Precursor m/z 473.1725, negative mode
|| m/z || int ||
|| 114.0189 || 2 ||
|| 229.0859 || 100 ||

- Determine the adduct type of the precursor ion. [M-H]-
- Top-ranked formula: C27H26N2O6
- What's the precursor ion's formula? C27H25N2O6-
- Give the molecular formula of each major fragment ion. 229.0859 C14H13O3-
- What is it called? EiM07-17269
- What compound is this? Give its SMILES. Cc1cc(OCC(=O)NC(Cc2c[nH]c3ccccc23)C(=O)O)c2c3c(c(=O)oc2c1)CCCC3
- Which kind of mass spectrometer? Orbitrap ID-X
- Collision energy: NCE 30%
